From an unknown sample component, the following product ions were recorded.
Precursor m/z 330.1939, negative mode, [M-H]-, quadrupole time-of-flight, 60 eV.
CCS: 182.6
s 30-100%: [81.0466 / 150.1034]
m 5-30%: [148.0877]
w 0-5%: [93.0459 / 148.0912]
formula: C17H25N5O2
smiles: CCCc1noc(CCCC(=O)N2CCCC(c3ccn[nH]3)C2)n1
